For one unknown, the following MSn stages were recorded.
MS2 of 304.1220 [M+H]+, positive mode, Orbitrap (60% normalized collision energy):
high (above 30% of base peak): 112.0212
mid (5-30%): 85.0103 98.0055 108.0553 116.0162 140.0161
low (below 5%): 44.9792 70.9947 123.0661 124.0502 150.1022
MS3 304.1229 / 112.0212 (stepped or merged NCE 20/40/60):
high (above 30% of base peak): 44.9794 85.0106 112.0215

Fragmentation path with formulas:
C14H18N5OS+, minus C9H12N4O gives C5H6NS+
1. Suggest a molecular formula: C14H17N5OS
2. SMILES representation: CC(C)c1nn(C)cc1-c1noc(CCc2cscn2)n1
